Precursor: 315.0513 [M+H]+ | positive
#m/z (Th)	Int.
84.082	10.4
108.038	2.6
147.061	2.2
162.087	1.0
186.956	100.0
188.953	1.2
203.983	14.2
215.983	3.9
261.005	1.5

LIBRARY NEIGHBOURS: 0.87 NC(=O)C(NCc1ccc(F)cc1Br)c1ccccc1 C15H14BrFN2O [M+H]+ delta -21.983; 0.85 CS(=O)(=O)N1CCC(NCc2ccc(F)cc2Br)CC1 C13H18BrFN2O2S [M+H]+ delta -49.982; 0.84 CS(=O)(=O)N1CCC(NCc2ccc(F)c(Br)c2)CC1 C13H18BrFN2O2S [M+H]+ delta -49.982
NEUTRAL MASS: 314.0430
FORMULA: C13H16BrFN2O
SMILES: O=C(CNCC1CC1)NCc1cc(F)cc(Br)c1
INSTRUMENT: Bruker timsTOF Pro 2
COLLISION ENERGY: 40 eV
CCS: 173.0
